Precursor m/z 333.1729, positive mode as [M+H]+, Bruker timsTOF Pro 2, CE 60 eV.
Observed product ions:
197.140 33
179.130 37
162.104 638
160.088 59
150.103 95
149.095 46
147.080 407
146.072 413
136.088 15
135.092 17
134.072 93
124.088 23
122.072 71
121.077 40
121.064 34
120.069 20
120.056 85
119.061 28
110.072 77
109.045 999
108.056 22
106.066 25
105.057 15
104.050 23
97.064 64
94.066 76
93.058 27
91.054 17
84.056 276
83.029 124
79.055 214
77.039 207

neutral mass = 332.1649
precursor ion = C17H22FN4O2+
fragments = 146.072 C8H8N3+; 109.045 C7H6F+; 84.056 C3H6N3+
diagnostic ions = 109.045 = fluorobenzyl, 77.039 = phenyl
formula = C17H21FN4O2
rdbe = 9
groups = amide, alcohol, benzene ring, aryl fluoride
smiles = Cn1cnnc1C1CC(O)C(CNC(=O)Cc2ccc(F)cc2)C1
